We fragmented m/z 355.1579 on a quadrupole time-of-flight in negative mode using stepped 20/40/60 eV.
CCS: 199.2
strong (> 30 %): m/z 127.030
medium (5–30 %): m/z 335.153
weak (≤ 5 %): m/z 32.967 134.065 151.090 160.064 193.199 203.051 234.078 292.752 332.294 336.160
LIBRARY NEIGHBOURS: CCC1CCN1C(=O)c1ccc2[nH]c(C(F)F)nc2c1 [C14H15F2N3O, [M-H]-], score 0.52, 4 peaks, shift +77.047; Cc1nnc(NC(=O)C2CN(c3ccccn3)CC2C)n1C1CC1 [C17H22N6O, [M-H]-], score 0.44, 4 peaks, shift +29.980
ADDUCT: [M-H]-
NEUTRAL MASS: 356.1649
CANDIDATE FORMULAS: C19H21FN4O2 (+0.9 ppm), C18H25FO6 (+4.7 ppm), C14H30ClN2O4P (+5.6 ppm), C11H22F2N6O5 (+9.0 ppm), C17H31Cl2FO2 (-9.4 ppm); 61 CHNOPSFCl formulas within 10 ppm
FORMULA: C19H21FN4O2
GROUPS: amide; nitrile; benzene ring; pyrazole; aryl fluoride
SMILES: CCn1nc2c(c1C(=O)NCc1ccc(C#N)cc1F)CC(C)OC2C
